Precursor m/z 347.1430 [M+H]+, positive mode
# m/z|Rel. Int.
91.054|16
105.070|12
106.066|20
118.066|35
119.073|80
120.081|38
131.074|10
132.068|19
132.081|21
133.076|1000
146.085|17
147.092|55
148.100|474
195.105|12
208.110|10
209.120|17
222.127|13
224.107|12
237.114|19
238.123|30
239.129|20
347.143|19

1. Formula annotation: C18H22N2O3S
2. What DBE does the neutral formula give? 9
3. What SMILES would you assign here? COc1c(C)cc(S(=O)(=O)Nc2cccc3c2CN(C)C3)cc1C
4. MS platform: Bruker timsTOF Pro 2
5. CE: 40 eV
6. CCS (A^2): 187.0
